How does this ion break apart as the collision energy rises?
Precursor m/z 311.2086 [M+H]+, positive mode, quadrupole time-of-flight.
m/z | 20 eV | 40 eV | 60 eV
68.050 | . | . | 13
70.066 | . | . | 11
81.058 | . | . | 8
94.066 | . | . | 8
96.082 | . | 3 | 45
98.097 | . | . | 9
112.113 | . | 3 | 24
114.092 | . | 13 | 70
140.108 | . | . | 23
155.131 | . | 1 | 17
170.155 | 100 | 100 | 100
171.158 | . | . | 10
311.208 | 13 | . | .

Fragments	170.155 C10H20NO+, 140.108 C8H14NO+, 114.092 C6H12NO+, 112.113 C7H14N+, 96.082 C6H10N+, 70.066 C4H8N+, 68.050 C4H6N+
Formula	C15H26N4O3
Smiles	CC1CN(C(C(=O)N(C)Cc2ncon2)C(C)C)CC(C)O1
